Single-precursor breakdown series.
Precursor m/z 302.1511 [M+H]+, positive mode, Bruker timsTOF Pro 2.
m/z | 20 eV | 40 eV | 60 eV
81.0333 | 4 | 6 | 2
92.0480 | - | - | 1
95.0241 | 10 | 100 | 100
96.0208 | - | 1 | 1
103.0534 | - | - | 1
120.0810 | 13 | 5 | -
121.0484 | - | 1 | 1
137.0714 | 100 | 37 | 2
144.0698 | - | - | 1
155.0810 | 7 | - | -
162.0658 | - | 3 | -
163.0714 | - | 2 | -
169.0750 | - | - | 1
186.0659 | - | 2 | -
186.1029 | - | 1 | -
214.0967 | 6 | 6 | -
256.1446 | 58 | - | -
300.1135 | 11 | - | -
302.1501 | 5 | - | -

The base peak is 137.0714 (C7H9N2O+) when the collision energy is low and 95.0241 (C4H3N2O+) when it is high.
Which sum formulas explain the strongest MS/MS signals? 256.1446 C15H18N3O+; 137.0714 C7H9N2O+; 120.0810 C8H10N+; 95.0241 C4H3N2O+
Based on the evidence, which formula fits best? C16H19N3O3
Output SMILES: CC(C(=O)O)c1cccc(NC(=O)c2ccn(C(C)C)n2)c1
